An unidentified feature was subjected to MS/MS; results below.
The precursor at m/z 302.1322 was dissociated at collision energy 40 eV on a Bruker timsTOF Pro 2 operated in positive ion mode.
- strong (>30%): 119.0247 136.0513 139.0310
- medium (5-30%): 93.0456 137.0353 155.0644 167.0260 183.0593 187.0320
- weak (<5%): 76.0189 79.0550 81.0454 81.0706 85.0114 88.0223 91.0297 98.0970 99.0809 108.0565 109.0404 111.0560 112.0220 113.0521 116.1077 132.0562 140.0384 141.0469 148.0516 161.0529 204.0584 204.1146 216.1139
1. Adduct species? [M+H]+
2. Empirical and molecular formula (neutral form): C13H17F2N3O3
3. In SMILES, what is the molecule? CC1(C)OCCC1NC(=O)Nc1ccc(OC(F)F)nc1
